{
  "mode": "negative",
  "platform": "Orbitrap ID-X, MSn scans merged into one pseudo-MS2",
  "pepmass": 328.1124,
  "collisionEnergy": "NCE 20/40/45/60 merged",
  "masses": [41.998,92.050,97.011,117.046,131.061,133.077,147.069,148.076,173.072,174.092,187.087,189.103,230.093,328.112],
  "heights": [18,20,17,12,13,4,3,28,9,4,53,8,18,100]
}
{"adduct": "[M-H]-", "neutral_mass": "329.1198", "precursor_ion": "C17H18N3O2S-", "diagnostic_ions": "41.998 = cyanate", "formula": "C17H19N3O2S", "rdbe": "10", "name": "N-{4-[(1E)-1-{2-[(5-methylthiophen-2-yl)carbonyl]hydrazinylidene}ethyl]phenyl}propanamide", "smiles": "CCC(=O)Nc1ccc(C(C)=NNC(=O)c2ccc(C)s2)cc1"}
